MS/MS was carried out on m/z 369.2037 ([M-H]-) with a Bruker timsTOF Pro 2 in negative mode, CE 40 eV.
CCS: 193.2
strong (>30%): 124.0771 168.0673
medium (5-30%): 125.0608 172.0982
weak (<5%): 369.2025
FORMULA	C18H30N2O6
PRECURSOR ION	C18H29N2O6-
GROUPS	carboxylic acid, ester, methoxy, urea, piperidine
SMILES	C1(C(=O)O)CCC(NC(=O)N2CCC(COC)(C(=O)OCC)CC2)CC1
